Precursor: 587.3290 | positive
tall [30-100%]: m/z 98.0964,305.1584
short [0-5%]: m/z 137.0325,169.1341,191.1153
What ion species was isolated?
[2M+Na]+
Chemical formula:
C13H22N4O3
Report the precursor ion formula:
C26H44N8NaO6+
Product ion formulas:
305.1584 C13H22N4NaO3+, 169.1341 C9H17N2O+, 98.0964 C6H12N+
Compound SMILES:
o1nc(C2CCCCCN2C(=O)NCC)nc1COC
Name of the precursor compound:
N-ethyl-2-[5-(methoxymethyl)-1,2,4-oxadiazol-3-yl]azepane-1-carboxamide
MS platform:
Bruker timsTOF Pro 2
Which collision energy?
20/40/60 eV combined
Collision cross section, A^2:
235.1
